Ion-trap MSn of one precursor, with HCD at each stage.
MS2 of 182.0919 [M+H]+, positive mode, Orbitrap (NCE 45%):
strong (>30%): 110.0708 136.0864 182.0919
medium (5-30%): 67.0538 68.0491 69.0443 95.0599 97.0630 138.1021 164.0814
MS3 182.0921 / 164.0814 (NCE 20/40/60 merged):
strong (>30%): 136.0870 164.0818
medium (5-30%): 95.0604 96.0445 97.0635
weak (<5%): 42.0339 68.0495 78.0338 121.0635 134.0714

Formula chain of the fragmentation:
C8H12N3O2+, minus H2O gives C8H10N3O+
Which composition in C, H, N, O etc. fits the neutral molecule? C8H11N3O2. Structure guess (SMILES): Cc1nc2n(n1)CC(C(=O)O)CC2.
